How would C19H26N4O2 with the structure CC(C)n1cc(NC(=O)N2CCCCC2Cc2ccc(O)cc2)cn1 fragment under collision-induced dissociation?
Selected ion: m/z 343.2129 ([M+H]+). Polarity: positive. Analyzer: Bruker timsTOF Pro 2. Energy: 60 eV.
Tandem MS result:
77.040:5[C6H5+] 79.055:2[C6H7+] 82.041:8[C3H4N3+] 105.071:4[C8H9+] 107.050:60[C7H7O+] 110.036:100[C4H4N3O+] 133.066:7[C9H9O+]
CCS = 183.0
